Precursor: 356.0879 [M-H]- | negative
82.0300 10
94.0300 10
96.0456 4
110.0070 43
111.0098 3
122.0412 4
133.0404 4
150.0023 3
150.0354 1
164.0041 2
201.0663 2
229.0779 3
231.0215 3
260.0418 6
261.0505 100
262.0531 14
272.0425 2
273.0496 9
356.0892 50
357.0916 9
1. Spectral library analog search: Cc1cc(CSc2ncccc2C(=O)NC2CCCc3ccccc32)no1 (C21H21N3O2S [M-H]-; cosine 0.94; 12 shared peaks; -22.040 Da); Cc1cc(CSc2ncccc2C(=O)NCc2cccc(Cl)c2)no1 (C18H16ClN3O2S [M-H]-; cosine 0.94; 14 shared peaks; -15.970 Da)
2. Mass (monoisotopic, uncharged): 357.0947
3. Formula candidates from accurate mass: C18H16FN3O2S (+1.3 ppm), C9H20Cl2F3N5O2 (+1.6 ppm), C8H19F4N5O2S2 (+9.9 ppm); 101 CHNOPSFCl formulas within 10 ppm
4. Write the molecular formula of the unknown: C18H16FN3O2S
5. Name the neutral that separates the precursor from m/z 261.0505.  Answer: C5H5NO
6. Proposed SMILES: c1ccc(C(=O)NCc2ccc(F)cc2)c(SCc2cc(C)on2)n1
7. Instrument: Bruker timsTOF Pro 2
8. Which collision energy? 20 eV
9. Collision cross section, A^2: 187.7
